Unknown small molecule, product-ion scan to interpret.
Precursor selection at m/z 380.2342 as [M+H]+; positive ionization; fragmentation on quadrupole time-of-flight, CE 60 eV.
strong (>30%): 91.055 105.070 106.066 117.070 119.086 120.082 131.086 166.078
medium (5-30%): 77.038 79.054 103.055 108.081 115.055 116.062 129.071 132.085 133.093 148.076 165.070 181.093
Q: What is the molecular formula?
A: C23H29N3O2
Q: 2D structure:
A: Cc1ccccc1C(C)CC(=O)Nc1cccc(CN2CCCC2C(N)=O)c1
